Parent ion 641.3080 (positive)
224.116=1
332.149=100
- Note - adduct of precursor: [2M+Na]+
- Suggest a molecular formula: C17H19N5O
- Molecular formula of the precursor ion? C34H38N10NaO2+
- Best-matching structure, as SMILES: O=C(Cn1cccn1)Nc1nc2ccccc2n1C1CCCC1
- Instrument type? Bruker timsTOF Pro 2
- Collision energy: 40 eV
- Collision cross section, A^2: 251.7
